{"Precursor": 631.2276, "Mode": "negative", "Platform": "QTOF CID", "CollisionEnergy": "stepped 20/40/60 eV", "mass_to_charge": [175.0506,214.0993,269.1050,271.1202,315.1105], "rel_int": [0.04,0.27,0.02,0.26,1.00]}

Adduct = [2M-H]-
Formula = C15H16N4O4
Fragments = 315.1105 C15H15N4O4-; 271.1202 C14H15N4O2-; 214.0993 C12H12N3O-; 175.0506 C9H7N2O2-
Smiles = Cc1cc(C(=O)Nc2ccc(C(=O)NCC(=O)O)cc2)n(C)n1
